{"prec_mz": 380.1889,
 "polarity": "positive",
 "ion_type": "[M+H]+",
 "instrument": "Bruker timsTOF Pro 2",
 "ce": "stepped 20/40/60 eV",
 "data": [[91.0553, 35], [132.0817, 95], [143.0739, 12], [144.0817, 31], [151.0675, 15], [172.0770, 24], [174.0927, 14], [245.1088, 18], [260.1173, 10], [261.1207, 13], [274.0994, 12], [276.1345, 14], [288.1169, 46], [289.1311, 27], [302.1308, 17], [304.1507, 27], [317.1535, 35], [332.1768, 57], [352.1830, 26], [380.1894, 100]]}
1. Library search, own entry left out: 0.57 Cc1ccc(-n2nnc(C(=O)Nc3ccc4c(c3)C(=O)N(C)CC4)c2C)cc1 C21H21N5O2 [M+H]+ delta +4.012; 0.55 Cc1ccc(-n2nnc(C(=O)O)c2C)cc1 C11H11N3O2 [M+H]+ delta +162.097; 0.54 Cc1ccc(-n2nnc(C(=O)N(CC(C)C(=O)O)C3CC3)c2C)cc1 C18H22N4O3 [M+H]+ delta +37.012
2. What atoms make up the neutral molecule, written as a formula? C21H22FN5O
3. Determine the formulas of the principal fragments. 317.1535 C20H19N3O+, 302.1308 C19H16N3O+, 274.0994 C17H12N3O+, 174.0927 C11H12NO+, 172.0770 C11H10NO+, 151.0675 C8H8FN2+
4. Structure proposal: Cc1ccc(-n2nnc(C(=O)N3CCCN(C)c4ccc(F)cc43)c2C)cc1
